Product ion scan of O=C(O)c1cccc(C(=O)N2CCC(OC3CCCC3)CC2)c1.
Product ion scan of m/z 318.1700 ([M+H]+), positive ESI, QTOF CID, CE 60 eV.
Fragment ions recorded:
High: 121.0289 149.0238. Mid: 65.0390 93.0340 103.0184. Low: 75.0233.
CCS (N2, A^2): 182.0
